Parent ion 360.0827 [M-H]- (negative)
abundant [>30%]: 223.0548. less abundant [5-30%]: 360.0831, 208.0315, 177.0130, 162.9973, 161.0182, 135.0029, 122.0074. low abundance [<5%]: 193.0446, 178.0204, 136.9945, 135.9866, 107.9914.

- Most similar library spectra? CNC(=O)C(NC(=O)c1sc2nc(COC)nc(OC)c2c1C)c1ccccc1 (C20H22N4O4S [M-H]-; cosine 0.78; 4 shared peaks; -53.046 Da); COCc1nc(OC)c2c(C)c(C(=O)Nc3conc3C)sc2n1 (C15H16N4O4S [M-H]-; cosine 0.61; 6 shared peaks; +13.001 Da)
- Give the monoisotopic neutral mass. 361.0896
- Formula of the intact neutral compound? C17H16FN3O3S
- Give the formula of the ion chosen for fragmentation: C17H15FN3O3S-
- In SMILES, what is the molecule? COCc1nc(OC)c2c(C)c(C(=O)Nc3ccc(F)cc3)sc2n1
- Instrument: Bruker timsTOF Pro 2
- Energy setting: stepped 20/40/60 eV
- CCS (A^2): 188.1
